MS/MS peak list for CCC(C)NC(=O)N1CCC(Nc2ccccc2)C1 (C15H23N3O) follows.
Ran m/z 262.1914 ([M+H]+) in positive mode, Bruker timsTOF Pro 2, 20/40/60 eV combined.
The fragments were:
intense, >30%	118.0657 [C8H8N+], 163.1238 [C10H15N2+], 189.1032 [C11H13N2O+]
moderate, 5-30%	70.0655 [C4H8N+], 91.0547 [C7H7+], 117.0580 [C8H7N+], 130.0657 [C9H8N+], 131.0736 [C9H9N+], 135.0925 [C8H11N2+], 146.0969 [C10H12N+], 161.0716 [C9H9N2O+], 262.1920 [C15H24N3O+]
